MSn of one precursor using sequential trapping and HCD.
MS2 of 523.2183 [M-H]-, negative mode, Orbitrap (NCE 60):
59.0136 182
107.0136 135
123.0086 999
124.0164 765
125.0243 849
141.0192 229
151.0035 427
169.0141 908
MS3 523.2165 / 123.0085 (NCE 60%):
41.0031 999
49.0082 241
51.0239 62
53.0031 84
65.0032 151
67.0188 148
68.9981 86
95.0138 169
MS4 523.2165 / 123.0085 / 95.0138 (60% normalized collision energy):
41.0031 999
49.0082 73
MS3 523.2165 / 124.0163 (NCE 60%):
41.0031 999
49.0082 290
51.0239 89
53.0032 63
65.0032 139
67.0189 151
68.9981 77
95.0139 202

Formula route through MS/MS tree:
C26H35O11-, minus C20H32O8 gives C6H3O3-, minus CO gives C5H3O2-
C26H35O11-, minus C20H31O8 gives C6H4O3-
1. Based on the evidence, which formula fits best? C26H36O11
2. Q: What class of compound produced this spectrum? Fatty acyl glycosides
3. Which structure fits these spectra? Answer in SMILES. CC1=CC(=O)CC(C)(C)C1CCC(C)OC1OC(COC(=O)c2cc(O)c(O)c(O)c2)C(O)C(O)C1O
